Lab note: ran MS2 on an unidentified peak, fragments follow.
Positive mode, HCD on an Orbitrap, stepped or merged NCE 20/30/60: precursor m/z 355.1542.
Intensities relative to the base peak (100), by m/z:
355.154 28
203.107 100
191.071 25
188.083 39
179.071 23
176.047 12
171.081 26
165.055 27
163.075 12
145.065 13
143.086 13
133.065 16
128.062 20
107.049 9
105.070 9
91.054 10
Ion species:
[M+H]+
Give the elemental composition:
C21H22O5
Any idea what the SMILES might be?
CC=Cc1cc(OC)c2c(c1)C(C)C(c1cc(OC)c3c(c1)OCO3)O2
What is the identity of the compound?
4-methoxy-6-[7-methoxy-3-methyl-5-[(E)-prop-1-enyl]-2,3-dihydro-1-benzofuran-2-yl]-1,3-benzodioxole
